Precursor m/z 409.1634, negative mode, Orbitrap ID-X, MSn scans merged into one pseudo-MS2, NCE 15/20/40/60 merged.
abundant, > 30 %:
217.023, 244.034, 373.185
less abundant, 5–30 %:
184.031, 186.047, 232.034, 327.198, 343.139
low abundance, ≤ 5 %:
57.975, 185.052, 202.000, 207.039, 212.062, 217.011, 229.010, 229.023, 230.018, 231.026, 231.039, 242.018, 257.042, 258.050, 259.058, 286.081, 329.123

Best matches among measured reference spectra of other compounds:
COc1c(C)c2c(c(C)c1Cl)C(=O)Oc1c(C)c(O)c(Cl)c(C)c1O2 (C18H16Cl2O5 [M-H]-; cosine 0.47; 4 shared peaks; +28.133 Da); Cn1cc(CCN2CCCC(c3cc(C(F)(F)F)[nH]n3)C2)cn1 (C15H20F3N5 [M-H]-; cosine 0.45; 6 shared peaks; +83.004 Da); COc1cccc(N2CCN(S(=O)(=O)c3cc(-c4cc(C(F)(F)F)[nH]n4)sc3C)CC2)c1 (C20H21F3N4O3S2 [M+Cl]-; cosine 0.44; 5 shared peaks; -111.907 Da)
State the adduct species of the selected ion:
[M+Cl]-
Molecular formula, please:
C20H27FN4S
Give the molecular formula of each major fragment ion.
373.185 C20H26FN4S-; 327.198 C19H24FN4-; 186.047 C10H5FN3-; 184.031 C10H3FN3-
Which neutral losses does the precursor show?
ClH (hydrogen chloride) to 373.185
What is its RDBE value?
9
Functional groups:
tertiary amine, nitrile, thioether, benzene ring, pyridine, aryl fluoride
Known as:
4-))4-(Diethylamino)-1-methylbutyl(amino-6-fluoro-2-(methylsulfanyl)-3-quinolinecarbonitrile
Identify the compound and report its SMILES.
N(CC)(CC)CCCC(C)Nc1c(C#N)c(SC)nc2ccc(F)cc12
